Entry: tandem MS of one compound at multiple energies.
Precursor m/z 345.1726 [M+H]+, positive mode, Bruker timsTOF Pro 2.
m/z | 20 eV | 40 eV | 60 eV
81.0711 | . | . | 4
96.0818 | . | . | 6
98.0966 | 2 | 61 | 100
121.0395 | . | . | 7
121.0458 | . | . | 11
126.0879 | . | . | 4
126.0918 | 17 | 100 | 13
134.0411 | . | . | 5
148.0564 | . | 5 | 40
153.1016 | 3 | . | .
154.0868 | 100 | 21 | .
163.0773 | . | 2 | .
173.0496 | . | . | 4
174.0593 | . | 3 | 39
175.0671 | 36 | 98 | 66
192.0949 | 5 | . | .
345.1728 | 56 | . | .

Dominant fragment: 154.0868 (C8H12NO2+) at low energy, 98.0966 (C6H12N+) at high energy.
{"fragments": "175.0671 C10H8FN2+, 174.0593 C10H7FN2+, 154.0868 C8H12NO2+, 148.0564 C9H7FN+, 126.0918 C7H12NO+, 98.0966 C6H12N+", "formula": "C18H21FN4O2", "smiles": "c1(C(NC(=O)CN2CCCCCC2=O)c2ccc(F)cc2)ncc[nH]1", "name": "N-[(4-fluorophenyl)(1H-imidazol-2-yl)methyl]-2-(2-oxoazepan-1-yl)acetamide"}
